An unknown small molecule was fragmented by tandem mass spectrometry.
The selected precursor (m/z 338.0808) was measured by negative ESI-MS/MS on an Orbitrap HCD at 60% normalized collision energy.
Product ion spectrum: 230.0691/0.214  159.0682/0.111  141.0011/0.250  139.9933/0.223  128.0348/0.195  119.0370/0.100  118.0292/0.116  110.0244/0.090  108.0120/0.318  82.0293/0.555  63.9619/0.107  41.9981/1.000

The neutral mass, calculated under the [M-H]- assumption, is 338.0808 + 1.0073 = 339.0881 Da.
We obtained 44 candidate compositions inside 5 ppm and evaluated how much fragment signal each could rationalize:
C9H18ClN7O3S +0.1 ppm, 100%
C12H19F2N3O2S2 -1.8 ppm, 100%
C14H17N3O5S -2.4 ppm, 100%
Result: C14H17N3O5S (-2.4 ppm, RDBE 8). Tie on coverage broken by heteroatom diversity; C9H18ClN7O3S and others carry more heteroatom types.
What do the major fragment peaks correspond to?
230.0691 C12H10N2O3-, loss of C2H6NO2S
159.0682 C10H9NO-, loss of C4H7N2O4S
141.0011 C6H5O2S-, loss of C8H11N3O3
118.0292 C7H4NO-, loss of C7H12N2O4S
108.0120 C2H6NO2S-, loss of C12H10N2O3
82.0293 C4H4NO-, loss of C10H12N2O4S
41.9981 CNO-, loss of C13H16N2O4S; cyanate
Substructures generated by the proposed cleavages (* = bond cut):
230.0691 *c1ccc(C(=O)NC2CCC(=O)NC2=O)cc1
141.0011 *c1ccc(S(*)(=O)=O)cc1
118.0292 *NC(=O)c1ccc(*)cc1
108.0120 *S(=O)(=O)N(C)C
Answer: C14H17N3O5S, CN(C)S(=O)(=O)c1ccc(C(=O)NC2CCC(=O)NC2=O)cc1
